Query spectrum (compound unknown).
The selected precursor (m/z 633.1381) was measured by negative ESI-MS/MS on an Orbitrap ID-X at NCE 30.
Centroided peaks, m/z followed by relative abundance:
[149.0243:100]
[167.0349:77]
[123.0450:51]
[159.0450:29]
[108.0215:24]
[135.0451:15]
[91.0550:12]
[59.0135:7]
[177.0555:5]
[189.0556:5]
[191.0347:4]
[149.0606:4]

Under [M+Cl]-, neutral M equals 633.1381 - 34.9694 = 598.1687 Da.
Note: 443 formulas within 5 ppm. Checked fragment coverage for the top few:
C31H35Cl2F3O2S 0.0 ppm, 100%
C26H26F4N4O8 0.0 ppm, 100%
C30H30O13 +0.1 ppm, 100%
C33H33Cl2FO5 -0.3 ppm, 100%
Fragment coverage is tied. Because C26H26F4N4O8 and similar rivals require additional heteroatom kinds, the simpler C30H30O13 is chosen (+0.1 ppm; RDBE 16).
Main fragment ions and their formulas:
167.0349 C8H7O4-, loss of C22H23ClO9
159.0450 C10H7O2-, loss of C20H23ClO11
149.0243 C8H5O3-, loss of C22H25ClO10
135.0451 C8H7O2-, loss of C22H23ClO11
123.0450 C7H7O2-, loss of C23H23ClO11
108.0215 C6H4O2-, loss of C24H26ClO11
91.0550 C7H7-, loss of C23H23ClO13
Here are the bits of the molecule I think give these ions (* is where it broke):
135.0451 *OC(=O)Cc1ccccc1
91.0550 *Cc1ccccc1
Confirmed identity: Jacaglabroside b, C30H30O13, O=C1C=CC(O)(CC(=O)OCC2OC(OC(=O)CC3(O)C=CC(=O)C=C3)C(OC(=O)Cc3ccccc3)C(O)C2O)C=C1
Biosynthetic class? Shikimates and Phenylpropanoids / Phenylethanoids (C6-C2)
